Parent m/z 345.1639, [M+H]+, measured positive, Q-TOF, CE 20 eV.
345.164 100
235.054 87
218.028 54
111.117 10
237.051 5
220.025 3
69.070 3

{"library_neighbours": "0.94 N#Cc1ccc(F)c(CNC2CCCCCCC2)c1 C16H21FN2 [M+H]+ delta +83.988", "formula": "C19H24N2O2S", "groups": "carboxylic acid, secondary amine, benzene ring, thiazole", "smiles": "CC1(C)CCCCC1NCc1csc(-c2cccc(C(=O)O)c2)n1"}
